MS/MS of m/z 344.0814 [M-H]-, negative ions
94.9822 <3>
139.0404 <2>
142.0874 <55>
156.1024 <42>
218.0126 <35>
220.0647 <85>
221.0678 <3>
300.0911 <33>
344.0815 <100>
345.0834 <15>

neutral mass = 345.0882
candidate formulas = C11H19F3N3O2PS (-0.3 ppm), C14H19NO7S (+1.3 ppm), C8H17F5N3O4P (+2.9 ppm), C10H12F5N5O3 (+7.7 ppm); 86 CHNOPSFCl formulas within 10 ppm
formula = C14H19NO7S
fragments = 220.0647 C8H14NO4S-, 218.0126 C7H8NO5S-, 142.0874 C7H12NO2-
rdbe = 6
smiles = COC(=O)c1cc(S(=O)(=O)N2CCC(CC(=O)O)CC2)oc1C
name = 2-(1-{[4-(methoxycarbonyl)-5-methylfuran-2-yl]sulfonyl}piperidin-4-yl)acetic acid
instrument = Bruker timsTOF Pro 2
collision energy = 20 eV
ccs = 174.2
